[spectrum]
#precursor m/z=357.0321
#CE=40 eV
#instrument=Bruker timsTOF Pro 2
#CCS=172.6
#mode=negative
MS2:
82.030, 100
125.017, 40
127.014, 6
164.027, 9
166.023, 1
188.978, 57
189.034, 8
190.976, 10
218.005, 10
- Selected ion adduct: [M-H]-
- Based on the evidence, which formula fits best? C14H15ClN2O5S
- Assigned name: 5-chloro-2-methyl-3-{methyl[(5-methyl-1,2-oxazol-3-yl)methyl]sulfamoyl}benzoic acid
- Structure, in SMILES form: c1(Cl)cc(C(=O)O)c(C)c(S(=O)(=O)N(C)Cc2cc(C)on2)c1
